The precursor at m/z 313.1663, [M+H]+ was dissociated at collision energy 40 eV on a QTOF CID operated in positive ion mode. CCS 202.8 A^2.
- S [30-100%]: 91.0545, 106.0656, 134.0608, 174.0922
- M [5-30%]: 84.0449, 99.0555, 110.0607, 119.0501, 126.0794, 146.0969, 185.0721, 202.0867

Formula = C17H20N4O2
Fragments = 174.0922 C11H12NO+, 106.0656 C7H8N+, 91.0545 C7H7+
Smiles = CC1NC(=O)CCC1NC(=O)c1ccc(Cn2ccnc2)cc1
